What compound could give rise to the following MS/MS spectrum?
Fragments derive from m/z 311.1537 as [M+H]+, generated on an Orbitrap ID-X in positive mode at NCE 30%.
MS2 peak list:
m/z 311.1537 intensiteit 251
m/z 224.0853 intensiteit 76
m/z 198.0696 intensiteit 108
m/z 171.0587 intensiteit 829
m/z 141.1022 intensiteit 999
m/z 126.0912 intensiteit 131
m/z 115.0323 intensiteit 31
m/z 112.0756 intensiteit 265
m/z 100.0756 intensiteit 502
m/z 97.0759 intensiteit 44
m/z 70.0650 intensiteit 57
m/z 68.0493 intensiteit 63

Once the [M+H]+ adduct is accounted for, M = 311.1537 - 1.0073 = 310.1464 Da.
Searched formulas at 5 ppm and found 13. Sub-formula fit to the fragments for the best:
C14H22N4O2S +0.2 ppm, 100%
C13H24ClFN2O3 +1.5 ppm, 99%
C11H23FN4O3S -3.4 ppm, 94%
Since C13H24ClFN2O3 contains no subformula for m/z 115.0323, and C14H22N4O2S yields C4H7N2S+, the latter is preferred.
Chosen: C14H22N4O2S. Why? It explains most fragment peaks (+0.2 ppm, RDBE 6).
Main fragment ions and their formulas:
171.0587 C7H11N2OS+, loss of C7H12N2O
141.1022 C7H13N2O+, loss of C7H10N2OS
126.0912 C7H12NO+, loss of C7H11N3OS
112.0756 C6H10NO+, loss of C8H13N3OS
100.0756 C5H10NO+, loss of C9H13N3OS; methylene-morpholinium
Which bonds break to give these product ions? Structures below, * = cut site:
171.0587 *c1nc(C2CCOCC2)ns1
141.1022 *N1CC(N2CCOCC2)C1
126.0912 *CC(C*)N1CCOCC1
100.0756 *C(*)N1CCOCC1
The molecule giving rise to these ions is C1CC(c2nsc(N3CC(N4CCOCC4)C3)n2)CCO1 (C14H22N4O2S).
